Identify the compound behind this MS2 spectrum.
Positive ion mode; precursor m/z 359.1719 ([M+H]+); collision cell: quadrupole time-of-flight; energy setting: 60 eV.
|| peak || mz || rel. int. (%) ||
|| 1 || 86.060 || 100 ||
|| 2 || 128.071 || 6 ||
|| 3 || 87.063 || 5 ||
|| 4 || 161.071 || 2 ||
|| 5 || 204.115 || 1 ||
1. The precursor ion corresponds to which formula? C18H23N4O4+
2. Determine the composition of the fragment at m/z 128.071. C6H10NO2+
3. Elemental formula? C18H22N4O4
4. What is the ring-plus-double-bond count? 10
5. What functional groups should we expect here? amide, benzene ring, piperazine, morpholine
6. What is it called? 1-{3-[4-(1,3-benzoxazol-2-yl)piperazine-1-carbonyl]morpholin-4-yl}ethan-1-one
7. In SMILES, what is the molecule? C1COCC(C(=O)N2CCN(c3nc4ccccc4o3)CC2)N1C(C)=O
